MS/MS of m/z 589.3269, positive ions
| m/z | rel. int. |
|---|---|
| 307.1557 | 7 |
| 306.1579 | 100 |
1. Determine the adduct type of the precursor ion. [2M+Na]+
2. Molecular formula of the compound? C17H21N3O
3. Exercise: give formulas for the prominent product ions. 306.1579 C17H21N3NaO+
4. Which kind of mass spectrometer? Bruker timsTOF Pro 2
5. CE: 20 eV
6. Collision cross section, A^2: 244.9
